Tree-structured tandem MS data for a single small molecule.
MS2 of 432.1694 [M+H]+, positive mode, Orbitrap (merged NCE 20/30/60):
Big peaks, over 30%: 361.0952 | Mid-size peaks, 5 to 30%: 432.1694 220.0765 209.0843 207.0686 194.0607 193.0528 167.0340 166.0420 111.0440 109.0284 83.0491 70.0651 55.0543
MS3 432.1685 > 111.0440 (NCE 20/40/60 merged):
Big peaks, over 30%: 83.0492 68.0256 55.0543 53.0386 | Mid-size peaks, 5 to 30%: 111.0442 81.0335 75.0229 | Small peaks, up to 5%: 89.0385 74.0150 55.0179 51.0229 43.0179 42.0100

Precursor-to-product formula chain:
C22H27ClN3O4+ -(C16H20ClN3O2)-> C6H7O2+
Identify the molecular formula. C22H26ClN3O4. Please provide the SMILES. O=C(COc1coc(CN2CCN(c3cccc(Cl)c3)CC2)cc1=O)N1CCCC1.
